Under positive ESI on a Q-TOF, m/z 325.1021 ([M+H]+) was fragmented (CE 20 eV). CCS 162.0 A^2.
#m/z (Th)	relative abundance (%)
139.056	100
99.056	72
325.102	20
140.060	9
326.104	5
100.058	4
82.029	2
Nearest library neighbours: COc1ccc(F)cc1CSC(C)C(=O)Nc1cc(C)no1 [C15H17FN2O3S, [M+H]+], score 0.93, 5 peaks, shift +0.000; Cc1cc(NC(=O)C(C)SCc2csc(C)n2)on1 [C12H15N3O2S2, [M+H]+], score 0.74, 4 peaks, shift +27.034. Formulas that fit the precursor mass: C15H17FN2O3S (+1.3 ppm), C26H12 (+2.8 ppm), C15H12N6O3 (-7.0 ppm); 74 CHNOPSFCl formulas within 10 ppm. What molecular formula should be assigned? C15H17FN2O3S. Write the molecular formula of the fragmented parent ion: C15H18FN2O3S+. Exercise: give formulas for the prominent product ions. 139.056 C8H8FO+; 99.056 C4H7N2O+. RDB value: 8. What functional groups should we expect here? amide; methoxy; thioether; benzene ring; aryl fluoride. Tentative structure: COc1ccc(CSC(C)C(=O)Nc2cc(C)no2)cc1F.
